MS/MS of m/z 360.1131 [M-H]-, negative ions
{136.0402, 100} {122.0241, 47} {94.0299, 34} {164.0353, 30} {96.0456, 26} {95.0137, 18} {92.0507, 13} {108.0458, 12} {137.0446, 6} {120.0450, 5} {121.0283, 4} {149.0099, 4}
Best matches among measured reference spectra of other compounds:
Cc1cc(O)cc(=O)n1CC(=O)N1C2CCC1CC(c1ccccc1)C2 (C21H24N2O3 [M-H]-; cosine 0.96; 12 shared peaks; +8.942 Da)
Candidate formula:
C18H20ClN3O3
Assign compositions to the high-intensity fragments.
164.0353 C8H6NO3-, 136.0402 C7H6NO2-, 122.0241 C6H4NO2-, 108.0458 C6H6NO-, 96.0456 C5H6NO-, 95.0137 C5H3O2-, 94.0299 C5H4NO-, 92.0507 C6H6N-
What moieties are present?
amide; aniline nitrogen; benzene ring; pyridine; piperazine; aryl chloride
SMILES:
Cc1cc(O)cc(=O)n1CC(=O)N1CCN(c2cccc(Cl)c2)CC1
Instrument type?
Bruker timsTOF Pro 2
Energy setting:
60 eV
